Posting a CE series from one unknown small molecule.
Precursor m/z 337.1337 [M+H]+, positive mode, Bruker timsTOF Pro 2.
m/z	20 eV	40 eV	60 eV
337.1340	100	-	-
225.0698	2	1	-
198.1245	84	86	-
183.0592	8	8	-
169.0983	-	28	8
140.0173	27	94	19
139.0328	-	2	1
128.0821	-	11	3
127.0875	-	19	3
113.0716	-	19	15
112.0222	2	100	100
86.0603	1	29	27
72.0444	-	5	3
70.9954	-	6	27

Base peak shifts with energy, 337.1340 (C15H21N4O3S+) first, then 112.0222 (C5H6NS+) at the top of the ramp.
1. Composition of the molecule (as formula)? C15H20N4O3S
2. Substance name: 2-(2-methyl-1,3-thiazol-4-yl)-1-{2-[5-(propan-2-yl)-1,3,4-oxadiazol-2-yl]morpholin-4-yl}ethan-1-one
3. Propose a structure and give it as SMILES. c1(C2CN(C(=O)Cc3csc(C)n3)CCO2)nnc(C(C)C)o1
